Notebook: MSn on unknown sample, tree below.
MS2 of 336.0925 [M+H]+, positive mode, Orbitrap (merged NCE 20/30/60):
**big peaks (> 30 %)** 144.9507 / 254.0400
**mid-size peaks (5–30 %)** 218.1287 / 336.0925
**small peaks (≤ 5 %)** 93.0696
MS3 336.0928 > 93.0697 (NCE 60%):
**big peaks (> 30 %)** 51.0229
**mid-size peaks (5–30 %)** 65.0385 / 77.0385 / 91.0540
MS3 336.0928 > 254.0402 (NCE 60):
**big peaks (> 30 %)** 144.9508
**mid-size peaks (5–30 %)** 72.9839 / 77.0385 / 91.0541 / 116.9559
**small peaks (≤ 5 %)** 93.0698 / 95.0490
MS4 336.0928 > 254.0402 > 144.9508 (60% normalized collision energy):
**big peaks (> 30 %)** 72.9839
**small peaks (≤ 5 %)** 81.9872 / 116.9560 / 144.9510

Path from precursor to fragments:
C16H19ClN3OS+ -(C9H10ClN3OS)-> C7H9+
C16H19ClN3OS+ -(C4H6N2)-> C12H13ClNOS+ -(C7H11N)-> C5H2ClOS+
Formula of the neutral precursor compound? C16H18ClN3OS
Please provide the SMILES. Cc1cnn(C2CC3CCC(C2)N3C(=O)c2ccc(Cl)s2)c1
